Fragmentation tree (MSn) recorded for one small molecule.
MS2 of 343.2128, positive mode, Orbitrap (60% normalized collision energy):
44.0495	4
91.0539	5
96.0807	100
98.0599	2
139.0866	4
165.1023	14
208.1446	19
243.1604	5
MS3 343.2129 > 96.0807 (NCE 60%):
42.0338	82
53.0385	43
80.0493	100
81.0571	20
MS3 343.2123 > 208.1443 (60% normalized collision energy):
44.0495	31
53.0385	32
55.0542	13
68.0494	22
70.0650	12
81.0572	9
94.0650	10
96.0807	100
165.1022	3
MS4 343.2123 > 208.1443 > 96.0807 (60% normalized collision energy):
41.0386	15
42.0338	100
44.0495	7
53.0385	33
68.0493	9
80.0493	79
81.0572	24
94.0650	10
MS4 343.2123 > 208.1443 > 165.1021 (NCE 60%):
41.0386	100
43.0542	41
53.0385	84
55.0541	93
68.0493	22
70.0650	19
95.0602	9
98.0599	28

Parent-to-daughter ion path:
C19H27N4O2+ -(C13H17N3O2)-> C6H10N+
C19H27N4O2+ -(C8H9NO)-> C11H18N3O+ -(C5H8N2O)-> C6H10N+
C19H27N4O2+ -(C8H9NO)-> C11H18N3O+ -(C2H5N)-> C9H13N2O+
adduct: [M+H]+
formula: C19H26N4O2
smiles: CC(C)c1nnc(C2CCN(CC(=O)NCc3ccccc3)CC2)o1
